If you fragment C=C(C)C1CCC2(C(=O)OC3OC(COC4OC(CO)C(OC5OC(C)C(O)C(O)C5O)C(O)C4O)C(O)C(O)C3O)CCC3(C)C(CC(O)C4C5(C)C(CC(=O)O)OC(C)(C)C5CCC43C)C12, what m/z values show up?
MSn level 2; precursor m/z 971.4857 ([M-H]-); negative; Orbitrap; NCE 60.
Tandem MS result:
57.0342/58 <C3H5O->
59.0134/6 <C2H3O2->
71.0134/8 <C3H3O2->
73.0291/12 <C3H5O2->
85.0290/8 <C4H5O2->
87.0086/5 <C3H3O3->
101.0240/26 <C4H5O3->
131.0349/4 <C5H7O4->
177.1280/15
329.2479/7
353.2831/4
397.3113/6
399.2907/14
457.3321/72 <C29H45O4->
501.3223/100 <C30H45O6->
